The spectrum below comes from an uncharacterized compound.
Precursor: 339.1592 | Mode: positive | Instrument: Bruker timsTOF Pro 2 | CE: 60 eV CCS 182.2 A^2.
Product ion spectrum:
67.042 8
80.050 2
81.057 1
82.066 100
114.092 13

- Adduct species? [M+H]+
- What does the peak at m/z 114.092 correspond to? C6H12NO+
- State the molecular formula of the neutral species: C16H23ClN4O2
- Structure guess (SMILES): COC1CC(C(=O)N2CCN(c3ncccc3Cl)CC2)N(C)C1
- What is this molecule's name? 1-(3-chloropyridin-2-yl)-4-[(2S,4S)-4-methoxy-1-methylpyrrolidine-2-carbonyl]piperazine
